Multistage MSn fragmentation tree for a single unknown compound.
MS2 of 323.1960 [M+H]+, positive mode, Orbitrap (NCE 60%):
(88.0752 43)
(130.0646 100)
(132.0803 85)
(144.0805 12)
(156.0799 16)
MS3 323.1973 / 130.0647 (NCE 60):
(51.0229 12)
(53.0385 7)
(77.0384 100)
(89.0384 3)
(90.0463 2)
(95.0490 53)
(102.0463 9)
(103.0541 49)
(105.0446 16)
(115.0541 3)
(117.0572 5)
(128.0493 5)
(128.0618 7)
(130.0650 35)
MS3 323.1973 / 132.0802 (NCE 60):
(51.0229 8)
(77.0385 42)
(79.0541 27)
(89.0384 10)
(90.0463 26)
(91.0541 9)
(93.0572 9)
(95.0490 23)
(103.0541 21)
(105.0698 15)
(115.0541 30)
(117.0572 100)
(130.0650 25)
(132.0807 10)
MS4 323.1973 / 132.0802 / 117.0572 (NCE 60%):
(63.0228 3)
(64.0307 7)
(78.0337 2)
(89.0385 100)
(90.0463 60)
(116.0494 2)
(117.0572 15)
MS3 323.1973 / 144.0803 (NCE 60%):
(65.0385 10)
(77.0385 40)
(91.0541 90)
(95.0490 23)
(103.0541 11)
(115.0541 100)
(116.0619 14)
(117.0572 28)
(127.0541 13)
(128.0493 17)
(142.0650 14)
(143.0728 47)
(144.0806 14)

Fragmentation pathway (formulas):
C17H27N2O4+, minus C8H19NO4 gives C9H8N+
C17H27N2O4+, minus C8H17NO4 gives C9H10N+, minus CH3 gives C8H7N+
C17H27N2O4+, minus C7H17NO4 gives C10H10N+
1. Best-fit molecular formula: C17H26N2O4
2. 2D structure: COCC(O)CN(CCO)CC(O)Cn1ccc2ccccc21
3. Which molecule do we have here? 1-[(2-HYDROXY-3-METHOXYPROPYL)(2-HYDROXYETHYL)AMINO]-3-(1H-INDOL-1-YL)PROPAN-2-OL
